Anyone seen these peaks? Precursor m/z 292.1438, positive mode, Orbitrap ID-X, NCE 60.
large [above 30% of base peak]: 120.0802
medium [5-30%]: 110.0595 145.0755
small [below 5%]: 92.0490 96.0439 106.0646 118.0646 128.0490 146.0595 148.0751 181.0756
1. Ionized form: [M+H]+
2. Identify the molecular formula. C18H17N3O
3. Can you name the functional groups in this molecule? amide, benzene ring, pyridine
4. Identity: 4-(pyridin-2-yl)-N-(quinolin-3-yl)butanamide
5. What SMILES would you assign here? O=C(CCCc1ccccn1)Nc1cnc2ccccc2c1
